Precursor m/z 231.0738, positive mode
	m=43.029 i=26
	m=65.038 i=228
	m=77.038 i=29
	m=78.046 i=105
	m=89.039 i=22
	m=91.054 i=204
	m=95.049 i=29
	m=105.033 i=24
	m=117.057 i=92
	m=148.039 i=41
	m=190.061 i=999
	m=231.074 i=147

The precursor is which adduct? [M+Na]+. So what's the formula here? C10H12N2O3. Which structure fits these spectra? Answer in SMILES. CN(C)C(=O)Nc1cccc(C(=O)O)c1. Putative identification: 3-[(dimethylcarbamoyl)amino]benzoic acid. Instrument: Orbitrap ID-X, MSn scans merged into one pseudo-MS2. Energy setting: NCE 20/30/40/60 merged.
